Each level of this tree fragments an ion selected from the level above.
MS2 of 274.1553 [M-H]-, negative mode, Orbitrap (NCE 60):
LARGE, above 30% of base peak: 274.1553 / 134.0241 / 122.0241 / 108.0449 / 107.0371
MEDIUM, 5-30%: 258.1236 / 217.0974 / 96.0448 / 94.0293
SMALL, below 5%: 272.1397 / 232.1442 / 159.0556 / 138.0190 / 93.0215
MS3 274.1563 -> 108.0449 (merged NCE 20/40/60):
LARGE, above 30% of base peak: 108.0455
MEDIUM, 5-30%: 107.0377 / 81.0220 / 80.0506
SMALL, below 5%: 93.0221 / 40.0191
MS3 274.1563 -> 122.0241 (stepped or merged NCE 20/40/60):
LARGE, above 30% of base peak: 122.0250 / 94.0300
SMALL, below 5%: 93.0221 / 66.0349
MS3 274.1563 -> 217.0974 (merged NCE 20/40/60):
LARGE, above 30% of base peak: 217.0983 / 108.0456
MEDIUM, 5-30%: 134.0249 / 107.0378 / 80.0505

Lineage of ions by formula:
C15H20N3O2- -(C9H14N2O)-> C6H6NO-
C15H20N3O2- -(C3H7N)-> C12H13N2O2-
Proposed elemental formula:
C15H21N3O2
Annotation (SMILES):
CN1CC2CN(C(=O)Cc3cncc(O)c3)CC2(C)C1
